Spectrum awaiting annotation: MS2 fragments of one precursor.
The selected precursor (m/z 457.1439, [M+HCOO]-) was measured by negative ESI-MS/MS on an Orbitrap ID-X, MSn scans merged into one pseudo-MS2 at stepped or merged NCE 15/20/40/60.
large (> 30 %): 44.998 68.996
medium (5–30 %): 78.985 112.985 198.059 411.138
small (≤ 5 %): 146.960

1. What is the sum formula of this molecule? C22H24N2O4S
2. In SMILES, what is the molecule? Cc1ccc(N(Cc2ccc(C(=O)NCc3ccco3)cc2)S(C)(=O)=O)cc1C
